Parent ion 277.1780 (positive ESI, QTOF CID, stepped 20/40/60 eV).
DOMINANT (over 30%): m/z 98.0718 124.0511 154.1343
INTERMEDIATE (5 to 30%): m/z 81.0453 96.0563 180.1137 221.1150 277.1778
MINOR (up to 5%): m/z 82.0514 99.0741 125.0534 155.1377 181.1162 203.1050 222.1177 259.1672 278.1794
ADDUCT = [M+H]+
PRECURSOR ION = C13H21N6O+
FORMULA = C13H20N6O
GROUPS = urea, pyrazole
SMILES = CCC(C)n1ncc(NC(=O)Nc2cc(C)n[nH]2)c1C
NAME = 3-[1-(butan-2-yl)-5-methyl-1H-pyrazol-4-yl]-1-(3-methyl-1H-pyrazol-5-yl)urea
